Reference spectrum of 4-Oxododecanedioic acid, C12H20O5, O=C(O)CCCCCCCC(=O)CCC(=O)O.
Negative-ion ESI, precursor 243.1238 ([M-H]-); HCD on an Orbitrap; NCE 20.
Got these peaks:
major	225.1123 [C12H17O4-]	243.1225 [C12H19O5-]
moderate	99.0084 [C4H3O3-]	181.1229 [C11H17O2-]	207.1018 [C12H15O3-]
minor	199.1332 [C11H19O3-]
